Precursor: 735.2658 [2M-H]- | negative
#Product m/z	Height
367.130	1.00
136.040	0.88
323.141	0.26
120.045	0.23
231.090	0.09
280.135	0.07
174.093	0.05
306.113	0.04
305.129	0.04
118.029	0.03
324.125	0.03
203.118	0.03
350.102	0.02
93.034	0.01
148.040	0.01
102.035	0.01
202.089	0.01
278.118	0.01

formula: C20H20N2O5
precursor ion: C40H39N4O10-
rdbe: 12
smiles: NC(=O)c1ccccc1OCc1cccc(C(=O)N2CCCC2C(=O)O)c1
instrument: Bruker timsTOF Pro 2
collision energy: 60 eV
ccs: 259.4
